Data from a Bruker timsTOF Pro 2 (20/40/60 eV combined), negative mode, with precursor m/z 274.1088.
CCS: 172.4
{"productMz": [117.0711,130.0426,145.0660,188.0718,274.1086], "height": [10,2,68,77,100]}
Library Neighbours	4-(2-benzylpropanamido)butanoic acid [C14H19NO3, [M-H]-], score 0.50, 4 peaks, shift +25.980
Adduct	[M-H]-
Candidate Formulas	C15H17NO4 (+1.2 ppm), C13H19F2NOS (+1.9 ppm), C10H20F3NO2S (-2.2 ppm), C13H22FNS2 (-6.2 ppm), C8H14FN7O3 (+6.8 ppm); 17 CHNOPSFCl formulas within 10 ppm
Formula	C15H17NO4
Groups	carboxylic acid; amide; benzene ring
Smiles	Cc1ccc2c(c1)C=C(C(=O)NC(C)CC(=O)O)CO2
Name	(3S)-3-[(6-methyl-2H-chromen-3-yl)formamido]butanoic acid
